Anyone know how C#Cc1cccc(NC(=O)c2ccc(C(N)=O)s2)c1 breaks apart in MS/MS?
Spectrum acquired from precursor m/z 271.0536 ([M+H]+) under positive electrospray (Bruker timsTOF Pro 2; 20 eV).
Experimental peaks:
>30%: m/z 153.996	271.054
5-30%: m/z 110.990	128.017	254.027
<5%: m/z 144.045	228.048
